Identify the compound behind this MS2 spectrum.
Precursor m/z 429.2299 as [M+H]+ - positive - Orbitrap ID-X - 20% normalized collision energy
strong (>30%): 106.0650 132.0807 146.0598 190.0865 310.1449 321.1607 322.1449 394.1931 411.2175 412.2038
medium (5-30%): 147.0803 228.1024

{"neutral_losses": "H3N (ammonia) to 412.2038", "formula": "C26H28N4O2", "groups": "amide, primary amine, aniline nitrogen, benzene ring", "smiles": "Nc1ccccc1NC(=O)c1ccc(CCCC(=O)Nc2ccc(C3CC3N)cc2)cc1", "name": "CORIN"}
